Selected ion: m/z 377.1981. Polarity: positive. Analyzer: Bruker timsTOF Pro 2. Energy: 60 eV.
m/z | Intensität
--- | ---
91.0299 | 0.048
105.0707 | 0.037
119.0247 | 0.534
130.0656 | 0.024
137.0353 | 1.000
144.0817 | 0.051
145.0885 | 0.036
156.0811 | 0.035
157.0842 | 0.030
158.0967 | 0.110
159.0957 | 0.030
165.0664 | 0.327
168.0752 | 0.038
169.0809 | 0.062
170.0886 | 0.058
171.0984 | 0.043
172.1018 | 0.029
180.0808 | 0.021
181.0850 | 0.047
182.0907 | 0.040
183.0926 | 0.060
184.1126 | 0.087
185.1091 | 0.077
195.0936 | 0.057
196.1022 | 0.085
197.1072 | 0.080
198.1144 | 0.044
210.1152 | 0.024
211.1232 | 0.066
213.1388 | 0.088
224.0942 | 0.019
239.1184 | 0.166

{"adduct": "[M+H]+", "neutral_mass": "376.1899", "precursor_ion": "C22H25N4O2+", "formula": "C22H24N4O2", "smiles": "CCn1cc(NC(=O)c2nn(-c3ccc(C)cc3C)c3c2CCC3)ccc1=O"}
